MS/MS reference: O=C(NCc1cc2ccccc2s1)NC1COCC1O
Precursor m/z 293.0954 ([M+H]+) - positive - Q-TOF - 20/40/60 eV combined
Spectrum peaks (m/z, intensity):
86.061:3[C4H8NO+] 103.055:6 104.071:67[C4H10NO2+] 115.055:3 147.027:100[C9H7S+] 293.096:5[C14H17N2O3S+]
CCS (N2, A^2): 164.3
